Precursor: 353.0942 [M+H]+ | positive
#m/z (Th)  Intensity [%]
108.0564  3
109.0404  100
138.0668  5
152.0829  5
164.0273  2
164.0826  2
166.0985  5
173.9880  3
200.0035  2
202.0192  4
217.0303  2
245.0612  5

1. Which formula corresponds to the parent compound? C16H18Cl2N4O
2. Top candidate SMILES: Cc1cc(C(=O)N2CCCN(c3ccc(Cl)c(Cl)c3)CC2)n[nH]1
3. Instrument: Bruker timsTOF Pro 2
4. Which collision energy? 40 eV
5. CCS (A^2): 171.7
